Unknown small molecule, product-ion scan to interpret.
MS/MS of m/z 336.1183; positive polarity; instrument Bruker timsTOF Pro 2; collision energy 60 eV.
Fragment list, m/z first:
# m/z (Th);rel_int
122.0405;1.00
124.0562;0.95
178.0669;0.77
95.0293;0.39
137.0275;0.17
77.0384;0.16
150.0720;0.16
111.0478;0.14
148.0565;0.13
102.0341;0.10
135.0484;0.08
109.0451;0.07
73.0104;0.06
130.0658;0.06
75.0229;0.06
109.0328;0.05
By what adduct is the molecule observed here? [M+H]+. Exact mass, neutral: 335.1104. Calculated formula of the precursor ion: C16H19FN3O2S+. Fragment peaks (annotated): 178.0669 C10H9FNO+; 137.0275 C7H4FNO+; 124.0562 C7H7FN+; 122.0405 C7H5FN+; 95.0293 C6H4F+. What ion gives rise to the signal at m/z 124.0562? C7H7FN+. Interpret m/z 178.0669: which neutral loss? C6H10N2OS. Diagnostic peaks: 109.0451 = fluorobenzyl; 77.0384 = phenyl. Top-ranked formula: C16H18FN3O2S. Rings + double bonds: 9. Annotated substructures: lactam; thioether; benzene ring; aryl fluoride. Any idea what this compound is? 3-[(5-tert-butyl-1,3,4-oxadiazol-2-yl)sulfanyl]-1-(2-fluorophenyl)pyrrolidin-2-one. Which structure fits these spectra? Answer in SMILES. CC(C)(C)c1nnc(SC2CCN(c3ccccc3F)C2=O)o1.
